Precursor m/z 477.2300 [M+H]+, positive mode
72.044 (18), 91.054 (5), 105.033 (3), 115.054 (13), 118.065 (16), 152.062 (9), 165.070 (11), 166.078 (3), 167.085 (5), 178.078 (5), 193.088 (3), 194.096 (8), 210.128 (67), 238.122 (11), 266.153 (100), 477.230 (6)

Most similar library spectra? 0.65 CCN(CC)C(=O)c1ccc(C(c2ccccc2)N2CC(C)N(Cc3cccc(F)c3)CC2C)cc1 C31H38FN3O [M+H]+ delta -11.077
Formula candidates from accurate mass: C29H33ClN2O2 (-0.7 ppm), C22H33ClN8S (-2.1 ppm), C22H30ClFN8O (+2.5 ppm), C23H37FO7S (-3.5 ppm), C21H40Cl2F2N2OS (+4.4 ppm); 111 CHNOPSFCl formulas within 5 ppm
Suggest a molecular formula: C29H33ClN2O2
Fragment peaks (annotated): 266.153 C18H20NO+, 238.122 C16H16NO+, 210.128 C15H16N+, 194.096 C14H12N+, 178.078 C14H10+, 165.070 C13H9+, 115.054 C9H7+, 72.044 C3H6NO+
Q: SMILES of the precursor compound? c1(C2(O)CCN(CCC(C(=O)N(C)C)(c3ccccc3)c3ccccc3)CC2)ccc(Cl)cc1
Name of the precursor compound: loperamide
Which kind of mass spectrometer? Orbitrap ID-X, MSn scans merged into one pseudo-MS2
Collision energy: stepped or merged NCE 20/30/40/60
